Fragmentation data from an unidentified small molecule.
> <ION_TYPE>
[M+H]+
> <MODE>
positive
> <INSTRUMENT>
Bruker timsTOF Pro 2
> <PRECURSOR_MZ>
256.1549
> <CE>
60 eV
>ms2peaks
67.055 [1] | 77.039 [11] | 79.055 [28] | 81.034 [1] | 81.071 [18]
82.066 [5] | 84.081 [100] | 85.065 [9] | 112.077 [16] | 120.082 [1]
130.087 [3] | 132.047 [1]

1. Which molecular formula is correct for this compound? C13H21NO4
2. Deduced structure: O=C(O)C1CCCN(C(=O)CC2CCCCO2)C1
